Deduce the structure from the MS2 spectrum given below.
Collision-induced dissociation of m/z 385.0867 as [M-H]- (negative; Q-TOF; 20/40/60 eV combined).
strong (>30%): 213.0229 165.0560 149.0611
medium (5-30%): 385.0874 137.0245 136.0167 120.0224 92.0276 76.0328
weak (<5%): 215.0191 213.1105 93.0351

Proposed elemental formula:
C19H18N2O5S
What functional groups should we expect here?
ester, sulfonamide, benzene ring
Proposed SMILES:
CCOC(=O)c1ccc(S(=O)(=O)Nc2c(C)noc2-c2ccccc2)cc1
